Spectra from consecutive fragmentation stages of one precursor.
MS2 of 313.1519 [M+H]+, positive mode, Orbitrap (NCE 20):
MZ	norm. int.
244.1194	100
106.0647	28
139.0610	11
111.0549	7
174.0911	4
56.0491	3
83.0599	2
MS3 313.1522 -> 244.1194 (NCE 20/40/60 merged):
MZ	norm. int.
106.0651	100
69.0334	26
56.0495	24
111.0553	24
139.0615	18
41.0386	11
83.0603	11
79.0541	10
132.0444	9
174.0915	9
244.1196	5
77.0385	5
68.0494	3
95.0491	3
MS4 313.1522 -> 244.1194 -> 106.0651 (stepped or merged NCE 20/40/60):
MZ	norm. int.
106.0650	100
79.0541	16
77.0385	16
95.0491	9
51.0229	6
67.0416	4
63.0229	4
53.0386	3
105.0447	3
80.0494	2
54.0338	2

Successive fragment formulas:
C14H17N8O+ -(C2H3N3)-> C12H14N5O+ -(C5H6N4O)-> C7H8N+
Formula: C14H16N8O
Smiles: n1(CCCC(=O)Nc2ccc(Cn3cncn3)cc2)cnnn1
